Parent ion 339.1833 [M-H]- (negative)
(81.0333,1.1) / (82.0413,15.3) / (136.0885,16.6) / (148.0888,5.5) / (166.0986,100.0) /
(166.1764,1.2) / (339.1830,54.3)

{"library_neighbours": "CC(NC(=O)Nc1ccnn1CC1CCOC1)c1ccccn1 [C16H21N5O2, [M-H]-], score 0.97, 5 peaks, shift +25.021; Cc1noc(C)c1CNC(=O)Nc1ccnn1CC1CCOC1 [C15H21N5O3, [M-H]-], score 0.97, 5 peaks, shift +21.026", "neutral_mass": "340.1899", "candidate_formulas": "C19H24N4O2 (+1.9 ppm), C15H29FO7 (+2.5 ppm), C19H32OS2 (+3.3 ppm); 38 CHNOPSFCl formulas within 10 ppm", "formula": "C19H24N4O2", "precursor_ion": "C19H23N4O2-", "fragments": "166.0986 C8H12N3O-, 148.0888 C8H10N3-, 136.0885 C7H10N3-, 82.0413 C3H4N3-", "name": "1-[(4-cyclopropylphenyl)methyl]-3-{1-[(oxolan-3-yl)methyl]-1H-pyrazol-5-yl}urea", "smiles": "O=C(NCc1ccc(C2CC2)cc1)Nc1ccnn1CC1CCOC1", "instrument": "Bruker timsTOF Pro 2", "collision_energy": "20 eV", "ccs": "191.8"}
